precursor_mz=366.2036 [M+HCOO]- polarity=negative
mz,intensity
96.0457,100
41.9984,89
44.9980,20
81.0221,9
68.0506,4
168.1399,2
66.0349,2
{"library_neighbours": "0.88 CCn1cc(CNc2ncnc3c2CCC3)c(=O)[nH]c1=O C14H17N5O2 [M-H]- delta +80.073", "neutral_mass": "321.2052", "candidate_formulas": "C17H27N3O3 (+0.5 ppm), C10H27N9OS (-1.7 ppm), C12H28ClN7O (+3.1 ppm), C11H28N7O2P (+3.7 ppm); 7 CHNOPSFCl formulas within 5 ppm", "formula": "C17H27N3O3", "precursor_ion": "C18H28N3O5-", "fragments": "96.0457 C5H6NO-, 68.0506 C4H6N-, 41.9984 CNO-", "diagnostic_ions": "41.9984 = cyanate", "groups": "amide, pyrimidine", "smiles": "CCn1cc(CNC(=O)CCCC2CCCCC2)c(=O)[nH]c1=O", "name": "4-cyclohexyl-N-[(1-ethyl-2,4-dioxo-1,2,3,4-tetrahydropyrimidin-5-yl)methyl]butanamide", "instrument": "Orbitrap ID-X", "collision_energy": "60% (normalized)"}
